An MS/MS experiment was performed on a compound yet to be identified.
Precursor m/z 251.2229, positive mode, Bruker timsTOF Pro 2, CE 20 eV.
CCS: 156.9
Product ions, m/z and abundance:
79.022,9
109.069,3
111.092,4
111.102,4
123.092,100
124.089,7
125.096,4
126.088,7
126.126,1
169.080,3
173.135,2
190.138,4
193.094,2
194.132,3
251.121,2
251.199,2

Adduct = [M+H]+
Formula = C14H26N4
Smiles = CCN1CCC(CNCc2c(C)nn(C)c2C)C1
